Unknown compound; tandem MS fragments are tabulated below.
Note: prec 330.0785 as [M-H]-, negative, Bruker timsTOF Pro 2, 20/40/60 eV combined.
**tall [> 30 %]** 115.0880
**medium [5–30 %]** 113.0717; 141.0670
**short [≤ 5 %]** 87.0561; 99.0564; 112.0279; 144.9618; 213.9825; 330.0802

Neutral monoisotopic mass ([M-H]-): 330.0785 + 1.0073 = 331.0858 Da
Mass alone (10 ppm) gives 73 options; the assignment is C14H19Cl2N3O2, error +1.0 ppm, RDBE 6.
With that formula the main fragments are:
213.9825 C9H6Cl2NO-, loss of C5H12N2O
141.0670 C6H9N2O2-, loss of C8H9Cl2N
115.0880 C5H11N2O-, loss of C9H7Cl2NO
113.0717 C5H9N2O-, loss of C9H9Cl2NO
Verdict: CCN(CC(=O)NC)C(=O)NC(C)c1ccc(Cl)c(Cl)c1 (formula C14H19Cl2N3O2).
